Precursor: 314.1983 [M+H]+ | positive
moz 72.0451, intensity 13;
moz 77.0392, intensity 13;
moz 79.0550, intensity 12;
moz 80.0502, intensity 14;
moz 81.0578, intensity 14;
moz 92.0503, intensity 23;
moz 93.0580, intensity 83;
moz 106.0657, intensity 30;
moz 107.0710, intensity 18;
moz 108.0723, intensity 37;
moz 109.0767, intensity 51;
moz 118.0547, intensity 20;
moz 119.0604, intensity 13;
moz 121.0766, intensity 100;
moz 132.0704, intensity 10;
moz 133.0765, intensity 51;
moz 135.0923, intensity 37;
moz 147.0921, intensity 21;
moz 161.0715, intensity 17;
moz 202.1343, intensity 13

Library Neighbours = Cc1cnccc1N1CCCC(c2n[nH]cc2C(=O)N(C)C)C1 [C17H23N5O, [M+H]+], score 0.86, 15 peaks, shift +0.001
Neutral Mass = 313.1903
Formula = C17H23N5O
Precursor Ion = C17H24N5O+
Name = N,N-dimethyl-3-[1-(2-methylpyridin-4-yl)piperidin-3-yl]-1H-pyrazole-4-carboxamide
Smiles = Cc1cc(N2CCCC(c3n[nH]cc3C(=O)N(C)C)C2)ccn1
Instrument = Bruker timsTOF Pro 2
Collision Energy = 60 eV
Ccs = 174.8
